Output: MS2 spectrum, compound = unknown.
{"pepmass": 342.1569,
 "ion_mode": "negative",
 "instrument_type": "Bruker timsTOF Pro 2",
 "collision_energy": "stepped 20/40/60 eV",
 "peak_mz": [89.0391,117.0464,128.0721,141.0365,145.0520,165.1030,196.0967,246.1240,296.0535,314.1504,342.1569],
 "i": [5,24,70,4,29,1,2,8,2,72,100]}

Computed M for [M-H]-: 342.1569 + 1.0073 = 343.1642
The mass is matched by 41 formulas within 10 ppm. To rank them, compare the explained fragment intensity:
C14H22FN5O4 -4.1 ppm, 99%
C17H21N5O3 -0.8 ppm, 97%
C13H25F3N3O2P +1.5 ppm, 97%
C11H22N9O2P +2.2 ppm, 97%
C15H26N3O4P -5.6 ppm, 97%
Tie-break: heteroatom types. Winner C17H21N5O3 (-0.8 ppm, RDBE 10); runner-up C14H22FN5O4 needs more element kinds.
So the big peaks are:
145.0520 C7H5N4-, loss of C10H15NO3
128.0721 C6H10NO2-, loss of C11H10N4O
Match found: C17H21N5O3 / CC1(C(=O)O)CCN(C(=O)CCCn2nnc(-c3ccccc3)n2)C1
